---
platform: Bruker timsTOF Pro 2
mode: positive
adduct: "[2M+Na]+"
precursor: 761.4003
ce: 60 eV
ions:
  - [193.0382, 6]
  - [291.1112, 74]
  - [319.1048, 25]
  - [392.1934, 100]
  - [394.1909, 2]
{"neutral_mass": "369.2052", "formula": "C21H27N3O3", "fragments": "319.1048 C17H16N2NaO3+, 291.1112 C16H16N2NaO2+, 193.0382 C10H6N2NaO+", "groups": "amide; benzene ring; pyridine", "smiles": "C(=O)(NC1(C(=O)N(CC)CC)CCCCC1)c1cc2ccccc2c(=O)[nH]1", "name": "N-[1-(diethylcarbamoyl)cyclohexyl]-1-oxo-1,2-dihydroisoquinoline-3-carboxamide"}
